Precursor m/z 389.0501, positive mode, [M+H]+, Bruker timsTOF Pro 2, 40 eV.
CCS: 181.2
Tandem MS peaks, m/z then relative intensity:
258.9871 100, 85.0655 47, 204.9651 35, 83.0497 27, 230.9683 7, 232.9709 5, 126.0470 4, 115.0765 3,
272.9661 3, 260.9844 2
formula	C18H17BrN2O3
groups	methoxy; benzene ring; aryl bromide
smiles	COC(c1nc(-c2cc(Br)c3ccccc3c2)no1)C1CCOC1
